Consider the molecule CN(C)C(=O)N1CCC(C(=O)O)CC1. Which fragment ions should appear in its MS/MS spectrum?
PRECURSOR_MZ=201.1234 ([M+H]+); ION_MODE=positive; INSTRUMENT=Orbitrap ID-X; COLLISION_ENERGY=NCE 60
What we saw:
peak_mz|I(rel)|ion
41.038|3|C3H5+
55.054|2|C4H7+
56.013|4|C2H2NO+
56.049|4|C3H6N+
67.054|19|C5H7+
72.044|100|C3H6NO+
84.080|5|C5H10N+
